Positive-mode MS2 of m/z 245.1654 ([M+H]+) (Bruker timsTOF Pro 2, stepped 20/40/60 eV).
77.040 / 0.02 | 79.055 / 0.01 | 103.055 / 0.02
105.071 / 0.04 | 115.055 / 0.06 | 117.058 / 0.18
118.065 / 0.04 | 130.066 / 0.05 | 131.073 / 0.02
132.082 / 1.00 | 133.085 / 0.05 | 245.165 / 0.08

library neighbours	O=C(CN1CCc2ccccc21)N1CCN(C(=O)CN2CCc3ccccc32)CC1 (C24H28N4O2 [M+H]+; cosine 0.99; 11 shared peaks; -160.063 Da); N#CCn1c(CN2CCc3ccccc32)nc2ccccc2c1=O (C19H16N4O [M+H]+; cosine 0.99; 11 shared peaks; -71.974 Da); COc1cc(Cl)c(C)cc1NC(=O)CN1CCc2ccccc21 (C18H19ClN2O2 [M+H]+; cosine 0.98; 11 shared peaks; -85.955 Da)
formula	C15H20N2O
fragments	132.082 C9H10N+; 117.058 C8H7N+; 115.055 C9H7+
diagnostic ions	77.040 = phenyl
rdbe	7
groups	amide, aniline nitrogen, benzene ring
smiles	O=C(CN1CCc2ccccc21)NC1CCCC1
